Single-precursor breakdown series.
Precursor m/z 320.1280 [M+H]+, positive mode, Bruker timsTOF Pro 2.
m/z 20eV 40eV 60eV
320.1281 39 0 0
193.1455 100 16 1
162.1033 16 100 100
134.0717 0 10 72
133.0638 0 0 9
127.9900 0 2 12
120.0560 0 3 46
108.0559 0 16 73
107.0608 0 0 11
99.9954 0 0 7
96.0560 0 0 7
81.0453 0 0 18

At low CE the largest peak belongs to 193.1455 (C10H17N4+); by high CE, 162.1033 (C9H12N3+) is largest.
1. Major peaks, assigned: 193.1455 C10H17N4+, 162.1033 C9H12N3+, 134.0717 C7H8N3+, 127.9900 C5H3ClNO+, 120.0560 C6H6N3+, 108.0559 C5H6N3+, 107.0608 C6H7N2+, 81.0453 C4H5N2+
2. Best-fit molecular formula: C15H18ClN5O
3. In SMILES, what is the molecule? CN(C(=O)c1cc(Cl)c[nH]1)C1CCCN(c2cccnn2)C1
